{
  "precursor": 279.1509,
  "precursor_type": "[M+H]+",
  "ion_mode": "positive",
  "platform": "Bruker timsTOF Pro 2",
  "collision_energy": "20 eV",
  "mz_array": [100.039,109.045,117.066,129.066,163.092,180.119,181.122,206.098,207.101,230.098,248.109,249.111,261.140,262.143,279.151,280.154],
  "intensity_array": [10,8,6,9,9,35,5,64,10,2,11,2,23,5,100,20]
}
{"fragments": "261.140 C15H18FN2O+, 206.098 C12H13FNO+, 180.119 C11H15FN+", "diagnostic_ions": "109.045 = fluorobenzyl", "formula": "C15H19FN2O2", "rdbe": "7", "smiles": "C1(Cc2ccc(F)cc2)CCCN1C(=O)CC(=O)NC", "name": "3-{2-[(4-fluorophenyl)methyl]pyrrolidin-1-yl}-N-methyl-3-oxopropanamide"}
